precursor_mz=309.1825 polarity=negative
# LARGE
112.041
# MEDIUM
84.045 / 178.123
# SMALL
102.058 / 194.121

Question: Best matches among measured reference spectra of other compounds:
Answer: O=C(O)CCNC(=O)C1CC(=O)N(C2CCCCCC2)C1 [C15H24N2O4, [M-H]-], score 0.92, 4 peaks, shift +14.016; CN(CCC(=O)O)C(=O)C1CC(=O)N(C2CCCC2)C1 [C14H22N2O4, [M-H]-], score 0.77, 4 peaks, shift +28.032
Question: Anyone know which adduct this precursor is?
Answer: [M-H]-
Question: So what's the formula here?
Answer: C16H26N2O4
Question: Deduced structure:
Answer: CC1CCC(N2CC(C(=O)N(C)CCC(=O)O)CC2=O)CC1
Question: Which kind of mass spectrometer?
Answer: Bruker timsTOF Pro 2
Question: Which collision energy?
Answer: 40 eV
Question: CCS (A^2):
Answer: 188.0
